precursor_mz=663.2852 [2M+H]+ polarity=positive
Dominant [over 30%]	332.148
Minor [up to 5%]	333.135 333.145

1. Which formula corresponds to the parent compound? C16H20F3NO3
2. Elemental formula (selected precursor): C32H41F6N2O6+
3. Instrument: Bruker timsTOF Pro 2
4. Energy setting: 20 eV
5. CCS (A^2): 255.6
